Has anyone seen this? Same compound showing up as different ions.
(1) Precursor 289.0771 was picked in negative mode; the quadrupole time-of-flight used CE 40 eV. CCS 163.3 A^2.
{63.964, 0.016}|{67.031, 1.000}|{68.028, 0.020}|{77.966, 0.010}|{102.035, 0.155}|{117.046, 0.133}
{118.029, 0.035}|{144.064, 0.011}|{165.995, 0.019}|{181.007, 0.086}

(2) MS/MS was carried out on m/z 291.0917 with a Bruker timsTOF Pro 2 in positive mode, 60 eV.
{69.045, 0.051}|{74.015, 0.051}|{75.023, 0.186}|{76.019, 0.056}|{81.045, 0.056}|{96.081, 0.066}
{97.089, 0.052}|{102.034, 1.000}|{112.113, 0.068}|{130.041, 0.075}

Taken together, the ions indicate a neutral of 290.0844 from 289.0771 as [M-H]-; 290.0844 from 291.0917 as [M+H]+.
{"formula": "C13H14N4O2S", "fragments": "from the [M+H]+ precursor, 102.034 C7H4N+; 81.045 C4H5N2+; 76.019 C5H2N+; 75.023 C6H3+; 74.015 C6H2+", "smiles": "n1(CC(C)NS(=O)(=O)c2cccc(C#N)c2)cccn1"}
